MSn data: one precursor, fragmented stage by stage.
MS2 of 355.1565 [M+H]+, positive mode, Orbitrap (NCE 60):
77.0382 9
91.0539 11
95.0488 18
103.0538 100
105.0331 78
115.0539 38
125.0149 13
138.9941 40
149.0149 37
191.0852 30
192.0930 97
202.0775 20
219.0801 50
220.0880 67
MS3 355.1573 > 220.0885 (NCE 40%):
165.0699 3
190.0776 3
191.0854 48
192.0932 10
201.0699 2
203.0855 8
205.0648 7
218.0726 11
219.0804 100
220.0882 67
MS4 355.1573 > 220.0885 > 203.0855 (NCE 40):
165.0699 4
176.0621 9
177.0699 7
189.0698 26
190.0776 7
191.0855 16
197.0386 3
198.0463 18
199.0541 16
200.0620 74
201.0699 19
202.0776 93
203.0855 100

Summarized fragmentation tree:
C21H24ClN2O+ -(C8H9NO)-> C13H15ClN+
Composition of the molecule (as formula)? C21H23ClN2O. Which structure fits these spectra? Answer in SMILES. CN1CCN(C2=C(c3ccccc3)CCOc3cc(Cl)ccc32)CC1.
